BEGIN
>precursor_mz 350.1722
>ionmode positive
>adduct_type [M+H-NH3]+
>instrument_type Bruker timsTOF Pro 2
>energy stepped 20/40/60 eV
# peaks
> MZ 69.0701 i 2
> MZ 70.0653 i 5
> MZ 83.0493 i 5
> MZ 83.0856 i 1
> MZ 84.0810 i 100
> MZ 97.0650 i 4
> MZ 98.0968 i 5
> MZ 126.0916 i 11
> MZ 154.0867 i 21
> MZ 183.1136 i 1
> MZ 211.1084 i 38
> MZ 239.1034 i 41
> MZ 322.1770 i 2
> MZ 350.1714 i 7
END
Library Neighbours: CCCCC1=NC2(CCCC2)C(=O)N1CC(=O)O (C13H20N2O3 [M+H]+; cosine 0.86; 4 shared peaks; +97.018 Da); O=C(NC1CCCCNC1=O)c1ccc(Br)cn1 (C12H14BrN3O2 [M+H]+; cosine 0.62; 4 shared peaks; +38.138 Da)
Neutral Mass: 366.1903
Formula: C17H26N4O5
Smiles: CCC1(CC)C(=O)N(C)C(=O)N(CC(=O)N2CCCCC2C(N)=O)C1=O
